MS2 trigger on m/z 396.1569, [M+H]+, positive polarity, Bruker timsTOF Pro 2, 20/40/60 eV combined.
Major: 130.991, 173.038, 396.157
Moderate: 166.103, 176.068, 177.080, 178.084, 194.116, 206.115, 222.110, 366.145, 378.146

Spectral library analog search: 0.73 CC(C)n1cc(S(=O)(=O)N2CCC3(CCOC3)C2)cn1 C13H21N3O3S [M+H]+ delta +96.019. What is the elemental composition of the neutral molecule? C16H24F3N3O3S. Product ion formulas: 366.145 C15H23F3N3O2S+; 206.115 C10H15F3N+; 178.084 C8H11F3N+; 173.038 C6H9N2O2S+; 130.991 C3H3N2O2S+. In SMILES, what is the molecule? CC(C)n1cc(S(=O)(=O)N2CCC(C(F)(F)F)C3(CCOCC3)C2)cn1.
